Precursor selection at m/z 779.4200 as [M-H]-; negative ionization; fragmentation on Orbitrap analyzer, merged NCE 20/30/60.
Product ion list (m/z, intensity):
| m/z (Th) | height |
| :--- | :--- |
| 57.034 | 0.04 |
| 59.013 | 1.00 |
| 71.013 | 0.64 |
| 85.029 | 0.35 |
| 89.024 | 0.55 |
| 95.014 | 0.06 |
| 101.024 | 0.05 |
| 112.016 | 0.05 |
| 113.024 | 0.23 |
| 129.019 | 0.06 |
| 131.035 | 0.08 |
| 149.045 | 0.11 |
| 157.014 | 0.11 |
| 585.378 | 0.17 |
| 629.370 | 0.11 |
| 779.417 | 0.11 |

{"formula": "C41H64O14", "smiles": "CC1(C)CCC2(C(=O)O)CCC3(C)C(=CCC4C5(C)CCC(OC6OC(C(=O)O)C(OC7OCC(O)C(O)C7O)C(O)C6O)C(C)(C)C5CCC43C)C2C1O"}
